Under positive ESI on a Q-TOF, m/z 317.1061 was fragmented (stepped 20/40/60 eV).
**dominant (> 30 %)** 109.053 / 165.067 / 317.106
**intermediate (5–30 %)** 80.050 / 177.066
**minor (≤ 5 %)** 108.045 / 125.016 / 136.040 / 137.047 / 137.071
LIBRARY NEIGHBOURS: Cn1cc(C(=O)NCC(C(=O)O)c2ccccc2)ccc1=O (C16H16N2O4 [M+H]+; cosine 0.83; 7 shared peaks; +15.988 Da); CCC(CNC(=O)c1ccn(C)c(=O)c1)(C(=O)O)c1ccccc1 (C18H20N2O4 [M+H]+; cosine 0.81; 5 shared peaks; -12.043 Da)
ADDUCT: [M+H]+
CANDIDATE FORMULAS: C12H14F2N4O4 (+1.6 ppm), C17H17ClN2O2 (+3.1 ppm), C23H12N2 (-3.9 ppm); 60 CHNOPSFCl formulas within 10 ppm
FORMULA: C17H17ClN2O2
PRECURSOR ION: C17H18ClN2O2+
GROUPS: amide, benzene ring, pyridine, aryl chloride
SMILES: Cn1ccc(C(=O)N2CC(Cc3ccccc3Cl)C2)cc1=O
